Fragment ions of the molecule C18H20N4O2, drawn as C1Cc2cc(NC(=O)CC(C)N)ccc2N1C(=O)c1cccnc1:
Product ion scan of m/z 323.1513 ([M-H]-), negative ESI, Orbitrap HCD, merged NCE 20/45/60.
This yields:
<mass_to_charge>41.003 131.061 159.056 160.064 217.122 220.088 238.098 323.151</mass_to_charge>
<intensity>2 11 6 3 2 8 64 100</intensity>
